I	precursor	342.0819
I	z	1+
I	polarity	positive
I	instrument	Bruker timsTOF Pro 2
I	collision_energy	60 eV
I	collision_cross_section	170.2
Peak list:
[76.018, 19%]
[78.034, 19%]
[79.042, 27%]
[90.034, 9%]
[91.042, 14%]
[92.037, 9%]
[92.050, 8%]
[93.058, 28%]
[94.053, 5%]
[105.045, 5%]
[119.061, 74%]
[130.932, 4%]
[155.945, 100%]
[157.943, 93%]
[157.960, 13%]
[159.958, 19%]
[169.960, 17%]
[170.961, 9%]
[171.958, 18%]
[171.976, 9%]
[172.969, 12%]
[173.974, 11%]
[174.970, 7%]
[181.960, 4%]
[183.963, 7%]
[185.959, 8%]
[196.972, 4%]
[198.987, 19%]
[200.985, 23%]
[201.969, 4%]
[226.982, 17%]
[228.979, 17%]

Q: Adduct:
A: [M+H]+
Q: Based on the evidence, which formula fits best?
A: C14H20BrN3O2
Q: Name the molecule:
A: 5-bromo-N,N-dimethyl-3-(2-methyl-1,4-oxazepane-4-carbonyl)pyridin-2-amine
Q: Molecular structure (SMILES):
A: C1CCOC(C)CN1C(=O)c1cc(Br)cnc1N(C)C
